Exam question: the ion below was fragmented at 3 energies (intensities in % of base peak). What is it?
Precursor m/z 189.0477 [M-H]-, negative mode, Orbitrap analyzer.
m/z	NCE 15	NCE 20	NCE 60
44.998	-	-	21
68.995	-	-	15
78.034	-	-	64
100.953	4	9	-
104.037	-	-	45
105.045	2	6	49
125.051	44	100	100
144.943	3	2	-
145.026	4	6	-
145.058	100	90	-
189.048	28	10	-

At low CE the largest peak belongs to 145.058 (C6H7F2N2-); by high CE, 125.051 (C6H6FN2-) is largest.
formula: C7H8F2N2O2
smiles: Cc1cc(C(F)F)nn1CC(=O)O
